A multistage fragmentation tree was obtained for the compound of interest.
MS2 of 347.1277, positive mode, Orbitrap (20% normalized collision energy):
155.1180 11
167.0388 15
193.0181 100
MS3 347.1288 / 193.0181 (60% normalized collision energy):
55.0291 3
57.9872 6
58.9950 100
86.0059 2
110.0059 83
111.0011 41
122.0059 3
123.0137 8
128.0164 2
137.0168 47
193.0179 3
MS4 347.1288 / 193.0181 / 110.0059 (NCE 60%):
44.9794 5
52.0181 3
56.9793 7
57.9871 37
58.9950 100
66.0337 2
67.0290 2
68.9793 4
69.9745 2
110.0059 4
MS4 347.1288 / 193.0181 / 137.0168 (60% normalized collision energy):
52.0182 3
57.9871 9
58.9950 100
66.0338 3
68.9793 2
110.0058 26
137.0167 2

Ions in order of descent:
C15H19N6O2S+, minus C8H14N2O gives C7H5N4OS+, minus CN2O gives C6H5N2S+
Q: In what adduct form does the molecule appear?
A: [M+H]+
Q: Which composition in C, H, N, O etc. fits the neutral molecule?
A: C15H18N6O2S
Q: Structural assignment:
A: O=C1CCC(NC(=O)Nc2cn[nH]c2-c2nccs2)C2(CCC2)N1
